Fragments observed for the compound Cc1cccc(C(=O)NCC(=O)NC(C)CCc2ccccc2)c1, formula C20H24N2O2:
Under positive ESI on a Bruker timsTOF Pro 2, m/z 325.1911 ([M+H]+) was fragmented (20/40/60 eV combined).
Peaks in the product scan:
65.0392 | 2%
91.0549 | 100% (C7H7+)
119.0500 | 98% (C8H7O+)
133.1020 | 5% (C10H13+)
148.0767 | 8% (C9H10NO+)
150.1286 | 59% (C10H16N+)
176.0712 | 18% (C10H10NO2+)
Ion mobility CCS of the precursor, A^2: 179.2
